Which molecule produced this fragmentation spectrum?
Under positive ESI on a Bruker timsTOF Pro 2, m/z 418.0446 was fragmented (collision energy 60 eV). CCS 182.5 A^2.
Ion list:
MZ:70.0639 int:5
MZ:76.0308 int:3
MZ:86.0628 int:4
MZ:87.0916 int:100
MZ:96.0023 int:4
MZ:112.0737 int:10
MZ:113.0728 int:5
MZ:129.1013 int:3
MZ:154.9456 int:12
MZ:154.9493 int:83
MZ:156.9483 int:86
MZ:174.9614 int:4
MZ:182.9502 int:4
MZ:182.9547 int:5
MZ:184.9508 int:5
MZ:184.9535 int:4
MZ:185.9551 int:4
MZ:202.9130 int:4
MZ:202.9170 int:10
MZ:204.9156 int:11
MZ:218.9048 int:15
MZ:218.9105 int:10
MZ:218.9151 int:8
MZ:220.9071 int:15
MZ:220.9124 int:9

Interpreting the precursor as [M+H]+ gives M = 418.0446 - 1.0073, i.e. 417.0373 Da.
The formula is C15H20BrN3O4S (+3.7 ppm, RDBE 7).
What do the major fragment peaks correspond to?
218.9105 C6H4BrO2S+, loss of C9H17N3O2
202.9170 C6H4BrOS+, loss of C9H17N3O3
154.9493 C6H4Br+, loss of C9H17N3O4S
87.0916 C4H11N2+, loss of C11H10BrNO4S
70.0639 C4H8N+, loss of C11H13BrN2O4S
Substructures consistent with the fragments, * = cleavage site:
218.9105 *S(=O)(=O)c1ccc(Br)cc1
154.9493 *c1ccc(Br)cc1
87.0916 *N1CCN(*)CC1
So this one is N-[3-(4-acetylpiperazin-1-yl)-3-oxopropyl]-4-bromobenzene-1-sulfonamide, C15H20BrN3O4S, with SMILES CC(=O)N1CCN(C(=O)CCNS(=O)(=O)c2ccc(Br)cc2)CC1.
